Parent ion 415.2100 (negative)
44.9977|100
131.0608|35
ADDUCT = [M+HCOO]-
FORMULA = C19H26N6O2
PRECURSOR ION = C20H27N6O4-
SMILES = Cc1nc2ccccc2n1CCNC(=O)N1CCC(N2CCNC2=O)CC1
INSTRUMENT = Orbitrap ID-X
COLLISION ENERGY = NCE 60%
